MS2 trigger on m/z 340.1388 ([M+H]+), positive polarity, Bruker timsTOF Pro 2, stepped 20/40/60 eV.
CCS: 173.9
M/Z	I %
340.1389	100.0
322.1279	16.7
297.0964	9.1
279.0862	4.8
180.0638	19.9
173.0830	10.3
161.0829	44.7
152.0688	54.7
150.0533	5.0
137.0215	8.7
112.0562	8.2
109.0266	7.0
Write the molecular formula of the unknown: C15H16F3N5O
Identify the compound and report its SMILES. c1(-c2ccccn2)n[nH]cc1NC(=O)C1CN(C)CC1C(F)(F)F
